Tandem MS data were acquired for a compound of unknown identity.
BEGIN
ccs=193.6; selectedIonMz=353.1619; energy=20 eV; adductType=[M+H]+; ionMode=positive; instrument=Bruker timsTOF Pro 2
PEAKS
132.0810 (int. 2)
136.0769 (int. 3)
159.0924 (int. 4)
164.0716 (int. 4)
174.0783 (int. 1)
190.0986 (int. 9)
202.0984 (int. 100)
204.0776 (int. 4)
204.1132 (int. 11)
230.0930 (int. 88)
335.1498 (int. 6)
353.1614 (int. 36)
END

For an [M+H]+ ion, the uncharged species has mass 353.1619 - 1.0073 = 352.1546 Da.
10 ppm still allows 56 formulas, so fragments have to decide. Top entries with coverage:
C16H21FN4O4 -0.2 ppm, 100%
C12H20N10OS +1.1 ppm, 100%
C17H25N2O4P -1.6 ppm, 100%
C19H20N4O3 +3.1 ppm, 100%
Equal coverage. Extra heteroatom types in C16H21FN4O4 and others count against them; C19H20N4O3 stands (+3.1 ppm, RDBE 12).
Key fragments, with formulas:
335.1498 C19H19N4O2+, loss of water (H2O)
230.0930 C12H12N3O2+, loss of C7H9NO
204.1132 C11H14N3O+, loss of C8H7NO2
202.0984 C11H12N3O+, loss of C8H9NO2
190.0986 C10H12N3O+, loss of C9H9NO2
164.0716 C9H10NO2+, loss of C10H11N3O
Annotated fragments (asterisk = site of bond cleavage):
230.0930 *C(=O)Cn1c(=O)ncn1-c1cc(C)ccc1C
204.1132 *Cn1c(=O)ncn1-c1cc(C)ccc1C
202.0984 *Cn1c(=O)ncn1-c1cc(C)ccc1C
190.0986 *n1c(=O)ncn1-c1cc(C)ccc1C
The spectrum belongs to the C19H20N4O3 compound COc1ccccc1NC(=O)Cn1c(=O)ncn1-c1cc(C)ccc1C.
